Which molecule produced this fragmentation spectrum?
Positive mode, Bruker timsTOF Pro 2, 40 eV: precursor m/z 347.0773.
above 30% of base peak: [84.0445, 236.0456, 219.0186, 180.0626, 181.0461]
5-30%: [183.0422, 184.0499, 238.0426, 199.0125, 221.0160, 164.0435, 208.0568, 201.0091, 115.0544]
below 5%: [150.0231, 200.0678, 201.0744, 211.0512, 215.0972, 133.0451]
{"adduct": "[M+H]+", "formula": "C15H14ClF3N2O2", "groups": "amide; lactam; benzene ring; trifluoromethyl; aryl chloride", "name": "(2R)-N-{1-[2-chloro-5-(trifluoromethyl)phenyl]cyclopropyl}-5-oxopyrrolidine-2-carboxamide", "smiles": "O=C1CCC(C(=O)NC2(c3cc(C(F)(F)F)ccc3Cl)CC2)N1"}
